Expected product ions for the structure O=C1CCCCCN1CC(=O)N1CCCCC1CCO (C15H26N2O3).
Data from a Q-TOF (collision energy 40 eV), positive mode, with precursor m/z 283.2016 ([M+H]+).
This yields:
84.081 (123, C5H10N+), 98.097 (874, C6H12N+), 112.113 (538, C7H14N+), 126.093 (999, C7H12NO+), 130.124 (80, C7H16NO+), 154.087 (151, C8H12NO2+)
